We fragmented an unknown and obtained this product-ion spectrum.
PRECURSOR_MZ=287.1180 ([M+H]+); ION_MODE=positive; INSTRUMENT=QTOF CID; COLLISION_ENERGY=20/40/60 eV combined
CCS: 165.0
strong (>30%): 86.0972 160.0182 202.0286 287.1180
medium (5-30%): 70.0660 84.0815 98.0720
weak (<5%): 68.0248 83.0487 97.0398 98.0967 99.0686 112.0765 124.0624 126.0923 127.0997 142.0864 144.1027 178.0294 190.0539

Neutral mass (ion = [M+H]+): 287.1180 - 1.0073 = 286.1107 Da.
The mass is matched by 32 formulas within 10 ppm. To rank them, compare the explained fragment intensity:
C11H18N4O3S +2.7 ppm, 100%
C9H12F2N8O +1.8 ppm, 99%
C9H23N2O4PS -3.1 ppm, 99%
C19H14N2O +0.4 ppm, 98%
Highest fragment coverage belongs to C11H18N4O3S, which deviates by +2.7 ppm and has RDBE 5.
What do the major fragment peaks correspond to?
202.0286 C6H8N3O3S+, loss of piperidine (C5H11N)
160.0182 C4H6N3O2S+, loss of C7H13NO
112.0765 C6H10NO+, loss of C5H9N3O2S
98.0720 C4H8N3+, loss of C7H11NO3S
86.0972 C5H12N+, loss of C6H7N3O3S
84.0815 C5H10N+, loss of C6H9N3O3S; tetrahydropyridinium (piperidine type)
70.0660 C4H8N+, loss of C7H11N3O3S
Explained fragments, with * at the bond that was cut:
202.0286 *C(=O)CS(=O)(=O)c1nnc(CC)[nH]1
160.0182 *S(=O)(=O)c1nnc(CC)[nH]1
112.0765 *C(=O)N1CCCCC1
98.0720 *c1nnc(CC)[nH]1
Record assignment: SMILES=CCc1nnc(S(=O)(=O)CC(=O)N2CCCCC2)[nH]1; formula=C11H18N4O3S
